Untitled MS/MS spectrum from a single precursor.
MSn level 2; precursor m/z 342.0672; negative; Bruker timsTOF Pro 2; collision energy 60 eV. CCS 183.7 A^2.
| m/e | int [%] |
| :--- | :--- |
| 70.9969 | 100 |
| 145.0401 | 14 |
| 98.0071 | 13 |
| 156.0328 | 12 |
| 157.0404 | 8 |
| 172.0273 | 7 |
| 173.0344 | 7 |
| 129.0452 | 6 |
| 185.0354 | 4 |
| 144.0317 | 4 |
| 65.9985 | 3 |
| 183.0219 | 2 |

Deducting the [M-H]- adduct from the precursor gives 342.0672 + 1.0073 = 343.0745 Da.
We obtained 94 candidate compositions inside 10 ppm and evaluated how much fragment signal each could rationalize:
C15H13N5O3S +1.7 ppm, 100%
C12H14FN5O4S -1.7 ppm, 100%
C10H8F3N9O2 -2.4 ppm, 100%
C13H18N3O4PS -3.2 ppm, 100%
Coverage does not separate C15H13N5O3S from C10H8F3N9O2; the formula is C15H13N5O3S (+1.7 ppm, RDBE 12).
Consistent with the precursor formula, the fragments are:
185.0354 C10H5N2O2-, loss of C5H7N3OS
173.0344 C9H5N2O2-, loss of C6H7N3OS
98.0071 C4H4NS-, loss of C11H8N4O3
Bond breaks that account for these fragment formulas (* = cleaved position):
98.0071 *c1scnc1C
Here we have methyl 1-[3-(4-methyl-1,3-thiazole-5-amido)phenyl]-1H-1,2,3-triazole-4-carboxylate, C15H13N5O3S, whose SMILES is COC(=O)c1cn(-c2cccc(NC(=O)c3scnc3C)c2)nn1.
